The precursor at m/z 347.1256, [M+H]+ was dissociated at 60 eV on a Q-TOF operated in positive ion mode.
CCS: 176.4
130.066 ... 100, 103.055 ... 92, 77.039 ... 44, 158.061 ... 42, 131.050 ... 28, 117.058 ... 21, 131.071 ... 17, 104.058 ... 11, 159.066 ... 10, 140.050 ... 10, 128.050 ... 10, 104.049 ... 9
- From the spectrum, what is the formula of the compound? C18H14N6O2
- Top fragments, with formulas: 158.061 C10H8NO+, 140.050 C10H6N+, 130.066 C9H8N+, 128.050 C9H6N+, 117.058 C8H7N+, 104.049 C7H6N+, 77.039 C6H5+
- Please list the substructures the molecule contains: amide; benzene ring; pyridine; furan
- Molecular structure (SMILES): Cc1nc(-c2ccco2)ccc1C(=O)Nc1cccc(-n2cnnn2)c1
- Identified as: 6-(furan-2-yl)-2-methyl-N-[3-(1H-1,2,3,4-tetrazol-1-yl)phenyl]pyridine-3-carboxamide
